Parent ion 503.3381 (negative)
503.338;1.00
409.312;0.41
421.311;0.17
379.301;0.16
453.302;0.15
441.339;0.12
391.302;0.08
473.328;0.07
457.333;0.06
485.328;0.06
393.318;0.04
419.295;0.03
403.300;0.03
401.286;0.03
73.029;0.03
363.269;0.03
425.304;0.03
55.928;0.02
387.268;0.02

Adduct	[M-H]-
Candidate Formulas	C30H48O6 (+0.6 ppm), C31H52OS2 (-1.2 ppm), C24H49FN6S2 (+1.9 ppm), C28H53FO2S2 (-3.4 ppm), C24H44N10S (-3.4 ppm); 36 CHNOPSFCl formulas within 5 ppm
Formula	C30H48O6
Class	Triterpenoids
Np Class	Terpenoids / Triterpenoids
Name	arjungenin
Smiles	CC1(C)CCC2(C(=O)O)CCC3(C)C(=CCC4C5(C)CC(O)C(O)C(C)(CO)C5CCC43C)C2C1O
Reported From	Vochysia divergens, Terminalia engleri, Terminalia chebula, Terminalia arjuna, among others
Instrument	Orbitrap ID-X
Collision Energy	stepped or merged NCE 20/45/60
